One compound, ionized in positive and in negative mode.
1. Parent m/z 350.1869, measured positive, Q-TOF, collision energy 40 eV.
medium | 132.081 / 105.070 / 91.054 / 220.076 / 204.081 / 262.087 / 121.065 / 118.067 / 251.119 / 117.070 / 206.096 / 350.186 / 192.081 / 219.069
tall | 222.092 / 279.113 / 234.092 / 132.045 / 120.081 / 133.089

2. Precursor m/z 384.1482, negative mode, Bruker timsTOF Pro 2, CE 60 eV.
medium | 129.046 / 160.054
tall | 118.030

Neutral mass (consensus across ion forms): 349.1796 from 350.1869 as [M+H]+; 349.1788 from 384.1482 as [M+Cl]-
{"formula": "C21H23N3O2", "fragments": "from the [M+Cl]- precursor, 129.046 C8H5N2-, 118.030 C7H4NO-", "smiles": "N#Cc1cccc(OCC(=O)NCc2cccc(CN3CCCC3)c2)c1"}
